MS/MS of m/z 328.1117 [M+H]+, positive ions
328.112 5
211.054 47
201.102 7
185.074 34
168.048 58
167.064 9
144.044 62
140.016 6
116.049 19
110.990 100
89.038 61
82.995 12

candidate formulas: C17H17N3O2S (+0.8 ppm), C15H19FNO4P (+2.6 ppm), C14H15F6NO (-4.2 ppm), C15H22NO3PS (-4.2 ppm); 28 CHNOPSFCl formulas within 5 ppm
formula: C17H17N3O2S
precursor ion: C17H18N3O2S+
smiles: O=C(NCCCNC(=O)c1cccs1)c1cc2ccccc2[nH]1
instrument: Orbitrap ID-X, MSn scans merged into one pseudo-MS2
collision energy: NCE 20/30/40/60 merged
